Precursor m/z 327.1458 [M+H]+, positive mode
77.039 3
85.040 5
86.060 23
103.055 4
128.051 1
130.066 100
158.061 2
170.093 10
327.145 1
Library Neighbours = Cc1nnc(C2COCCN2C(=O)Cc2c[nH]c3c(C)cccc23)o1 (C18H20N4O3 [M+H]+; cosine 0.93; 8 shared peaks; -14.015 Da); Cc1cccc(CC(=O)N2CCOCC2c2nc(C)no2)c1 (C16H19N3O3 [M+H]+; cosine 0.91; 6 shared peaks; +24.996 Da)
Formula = C17H18N4O3
Diagnostic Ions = 130.066 = indolylmethyl (quinolinium), 77.039 = phenyl
Smiles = Cc1nnc(C2COCCN2C(=O)Cc2c[nH]c3ccccc23)o1
Name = 2-(1H-indol-3-yl)-1-[3-(5-methyl-1,3,4-oxadiazol-2-yl)morpholin-4-yl]ethan-1-one
Instrument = Bruker timsTOF Pro 2
Collision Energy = 20/40/60 eV combined
Ccs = 171.9
